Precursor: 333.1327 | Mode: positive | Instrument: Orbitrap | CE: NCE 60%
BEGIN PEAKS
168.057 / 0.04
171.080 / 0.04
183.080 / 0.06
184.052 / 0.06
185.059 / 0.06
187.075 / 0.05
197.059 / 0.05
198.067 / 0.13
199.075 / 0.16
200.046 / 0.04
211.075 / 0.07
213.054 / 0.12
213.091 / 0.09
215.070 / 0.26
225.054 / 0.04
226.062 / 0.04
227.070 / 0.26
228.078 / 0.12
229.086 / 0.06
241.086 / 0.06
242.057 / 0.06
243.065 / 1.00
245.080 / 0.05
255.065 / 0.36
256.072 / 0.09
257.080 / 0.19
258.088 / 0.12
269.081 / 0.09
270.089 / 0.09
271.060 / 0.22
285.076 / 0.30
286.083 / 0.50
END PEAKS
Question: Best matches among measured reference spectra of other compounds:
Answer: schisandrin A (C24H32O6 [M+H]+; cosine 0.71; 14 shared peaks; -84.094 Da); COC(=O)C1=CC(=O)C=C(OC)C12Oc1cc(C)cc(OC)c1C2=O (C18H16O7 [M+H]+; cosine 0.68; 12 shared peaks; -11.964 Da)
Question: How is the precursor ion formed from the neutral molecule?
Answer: [M+H]+
Question: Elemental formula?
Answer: C18H20O6
Question: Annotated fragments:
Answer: 286.083 C16H14O5+, 285.076 C16H13O5+, 255.065 C15H11O4+
Question: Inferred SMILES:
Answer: COC(=O)c1ccc(OC)c(-c2c(OC)cc(OC)cc2OC)c1
